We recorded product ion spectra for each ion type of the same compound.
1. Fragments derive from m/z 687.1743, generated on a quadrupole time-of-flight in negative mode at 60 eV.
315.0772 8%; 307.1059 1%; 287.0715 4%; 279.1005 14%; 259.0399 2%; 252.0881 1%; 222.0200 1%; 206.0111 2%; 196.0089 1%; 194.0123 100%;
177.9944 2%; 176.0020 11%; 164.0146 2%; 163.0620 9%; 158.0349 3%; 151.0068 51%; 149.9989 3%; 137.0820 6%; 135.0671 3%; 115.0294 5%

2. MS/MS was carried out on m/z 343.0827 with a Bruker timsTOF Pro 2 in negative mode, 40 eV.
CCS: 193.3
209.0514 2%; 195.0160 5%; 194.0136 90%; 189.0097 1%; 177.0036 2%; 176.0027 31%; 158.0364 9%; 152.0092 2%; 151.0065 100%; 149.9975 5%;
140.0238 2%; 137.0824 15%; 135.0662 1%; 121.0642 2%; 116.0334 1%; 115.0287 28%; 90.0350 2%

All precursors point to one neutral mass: 344.0908 from 687.1743 as [2M-H]-; 344.0900 from 343.0827 as [M-H]-.
Based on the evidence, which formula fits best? C14H13ClN8O. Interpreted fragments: from the [M-H]- precursor, 158.0364 C8H4N3O-; 137.0824 C6H9N4-. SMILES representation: O=C(NCc1nc(C2CC2)n[nH]1)c1ccc(-n2cnnn2)cc1Cl. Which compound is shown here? 2-chloro-N-[(3-cyclopropyl-1H-1,2,4-triazol-5-yl)methyl]-4-(1H-1,2,3,4-tetrazol-1-yl)benzamide.
